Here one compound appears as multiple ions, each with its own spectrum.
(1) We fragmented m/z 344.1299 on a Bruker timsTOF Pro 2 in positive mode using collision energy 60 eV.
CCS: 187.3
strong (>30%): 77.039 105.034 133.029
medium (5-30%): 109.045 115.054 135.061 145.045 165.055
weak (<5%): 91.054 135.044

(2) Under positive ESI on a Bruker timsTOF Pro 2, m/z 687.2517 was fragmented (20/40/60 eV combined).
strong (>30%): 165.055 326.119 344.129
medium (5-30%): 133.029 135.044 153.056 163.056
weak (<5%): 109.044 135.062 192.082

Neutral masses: 343.1226 from 344.1299 as [M+H]+; 343.1222 from 687.2517 as [2M+H]+.
Question: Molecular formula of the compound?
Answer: C19H18FNO4
Question: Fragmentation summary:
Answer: from the [M+H]+ precursor, 165.055 C9H9O3+, 145.045 C10H6F+, 133.029 C8H5O2+, 105.034 C7H5O+, 77.039 C6H5+
Question: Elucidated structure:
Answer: COc1ccc(CNC(=O)C2CC2c2ccc(F)cc2)cc1C(=O)O
